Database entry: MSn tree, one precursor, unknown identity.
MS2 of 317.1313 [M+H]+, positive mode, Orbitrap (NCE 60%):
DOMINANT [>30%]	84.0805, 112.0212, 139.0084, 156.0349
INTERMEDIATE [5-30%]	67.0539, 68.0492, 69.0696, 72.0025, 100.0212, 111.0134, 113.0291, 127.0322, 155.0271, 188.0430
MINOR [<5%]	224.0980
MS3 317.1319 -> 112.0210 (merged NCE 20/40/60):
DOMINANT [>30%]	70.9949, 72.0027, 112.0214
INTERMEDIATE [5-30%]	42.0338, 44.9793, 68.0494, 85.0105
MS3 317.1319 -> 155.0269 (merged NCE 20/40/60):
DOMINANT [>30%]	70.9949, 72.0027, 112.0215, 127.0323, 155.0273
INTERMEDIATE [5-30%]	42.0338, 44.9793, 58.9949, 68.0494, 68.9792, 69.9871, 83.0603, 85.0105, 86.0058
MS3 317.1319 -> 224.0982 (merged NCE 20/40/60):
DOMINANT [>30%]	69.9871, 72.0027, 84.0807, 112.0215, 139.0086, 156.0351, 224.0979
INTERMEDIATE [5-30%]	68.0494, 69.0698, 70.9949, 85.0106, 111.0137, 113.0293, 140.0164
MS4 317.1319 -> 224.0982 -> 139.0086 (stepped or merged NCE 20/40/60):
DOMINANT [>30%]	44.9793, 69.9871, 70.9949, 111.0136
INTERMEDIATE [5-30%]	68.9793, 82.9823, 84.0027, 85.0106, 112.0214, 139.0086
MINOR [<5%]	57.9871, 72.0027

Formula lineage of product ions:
C17H21N2O2S+ -(C12H15NO2)-> C5H6NS+
C17H21N2O2S+ -(C11H14O)-> C6H7N2OS+
C17H21N2O2S+ -(C6H5O)-> C11H16N2OS+ -(C5H11N)-> C6H5NOS+
Neutral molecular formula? C17H20N2O2S
Give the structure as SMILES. Cc1nc(COc2ccccc2)sc1C(=O)NC1CCCC1
